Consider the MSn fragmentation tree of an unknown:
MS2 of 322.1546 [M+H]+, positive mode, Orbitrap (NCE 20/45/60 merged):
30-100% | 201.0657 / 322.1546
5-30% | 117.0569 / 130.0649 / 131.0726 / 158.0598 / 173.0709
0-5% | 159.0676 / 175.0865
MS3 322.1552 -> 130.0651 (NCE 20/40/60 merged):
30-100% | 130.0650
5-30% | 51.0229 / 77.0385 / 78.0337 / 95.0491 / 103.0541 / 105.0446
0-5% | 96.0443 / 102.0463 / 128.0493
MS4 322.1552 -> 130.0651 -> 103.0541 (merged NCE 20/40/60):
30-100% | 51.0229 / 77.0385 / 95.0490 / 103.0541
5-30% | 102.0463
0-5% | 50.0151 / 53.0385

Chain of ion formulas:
C19H20N3O2+ -(C10H12N2O2)-> C9H8N+ -(CHN)-> C8H7+
Identify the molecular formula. C19H19N3O2. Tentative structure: O=C(NCCc1ccccc1)NCc1ccc(-c2ccco2)nc1.
